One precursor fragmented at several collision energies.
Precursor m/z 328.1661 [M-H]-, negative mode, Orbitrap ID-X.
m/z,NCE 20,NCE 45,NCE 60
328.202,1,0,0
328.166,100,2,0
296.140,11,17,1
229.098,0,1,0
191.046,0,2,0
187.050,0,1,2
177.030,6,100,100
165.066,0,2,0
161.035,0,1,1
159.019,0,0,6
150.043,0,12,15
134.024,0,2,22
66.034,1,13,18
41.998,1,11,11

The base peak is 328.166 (C18H22N3O3-) when the collision energy is low and 177.030 (C8H5N2O3-) when it is high.
Fragments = 296.140 C17H18N3O2-, 177.030 C8H5N2O3-, 150.043 C7H6N2O2-, 134.024 C7H4NO2-, 66.034 C4H4N-, 41.998 CNO-
Formula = C18H23N3O3
Smiles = COc1ccc(C(N)=O)cc1NC(=O)C(CC(C)C)n1cccc1
